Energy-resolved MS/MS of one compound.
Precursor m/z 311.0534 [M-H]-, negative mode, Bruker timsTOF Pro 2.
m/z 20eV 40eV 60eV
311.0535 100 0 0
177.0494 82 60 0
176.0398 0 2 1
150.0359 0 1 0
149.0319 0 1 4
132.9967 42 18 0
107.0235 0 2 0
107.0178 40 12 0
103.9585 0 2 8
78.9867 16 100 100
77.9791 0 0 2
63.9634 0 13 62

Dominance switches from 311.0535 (C13H15N2O3S2-) to 78.9867 (CH3O2S-) across the collision energy range.
Formula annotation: C13H16N2O3S2. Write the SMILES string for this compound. CCS(=O)(=O)CC(=O)Nc1nc2c(C)ccc(C)c2s1. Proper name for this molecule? N-(4,7-dimethyl-1,3-benzothiazol-2-yl)-2-(ethanesulfonyl)acetamide.
